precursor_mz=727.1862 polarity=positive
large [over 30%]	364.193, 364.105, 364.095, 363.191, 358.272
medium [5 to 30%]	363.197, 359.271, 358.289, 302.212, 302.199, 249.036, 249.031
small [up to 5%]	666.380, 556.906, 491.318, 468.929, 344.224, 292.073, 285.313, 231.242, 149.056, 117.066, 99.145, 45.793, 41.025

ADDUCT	[2M+H]+
FORMULA	C16H17N3O5S
GROUPS	carboxylic acid; amide; sulfone; benzene ring; pyrrolidine; pyrazole
NAME	1-[1-(2-methanesulfonylphenyl)-1H-pyrazole-4-carbonyl]pyrrolidine-2-carboxylic acid
SMILES	CS(=O)(=O)c1ccccc1-n1cc(C(=O)N2CCCC2C(=O)O)cn1
INSTRUMENT	Bruker timsTOF Pro 2
COLLISION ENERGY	40 eV
CCS	261.1
